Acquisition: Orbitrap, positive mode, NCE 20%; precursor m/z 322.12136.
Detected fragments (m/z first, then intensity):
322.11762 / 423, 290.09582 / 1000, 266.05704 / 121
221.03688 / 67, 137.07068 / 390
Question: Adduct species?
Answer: [M+H]+
Question: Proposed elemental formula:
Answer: C15H19N3O3S
Question: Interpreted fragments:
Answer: 290.09582 C14H16N3O2S+, 137.07068 C7H9N2O+
Question: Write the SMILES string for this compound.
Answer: CCn1cc(C(=O)Nc2sc(C)c(C)c2C(=O)OC)c(C)n1
